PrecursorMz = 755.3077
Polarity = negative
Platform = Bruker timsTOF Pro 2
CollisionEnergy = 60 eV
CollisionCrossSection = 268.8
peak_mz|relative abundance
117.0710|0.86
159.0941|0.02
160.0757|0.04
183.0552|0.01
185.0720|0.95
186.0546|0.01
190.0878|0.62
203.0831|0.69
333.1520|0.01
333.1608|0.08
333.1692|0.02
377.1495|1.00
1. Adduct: [2M-H]-
2. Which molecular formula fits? C22H22N2O4
3. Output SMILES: c1ccc2c(c1)CCC(=O)N2CC(=O)N1CC(C(=O)O)C(c2ccccc2)C1
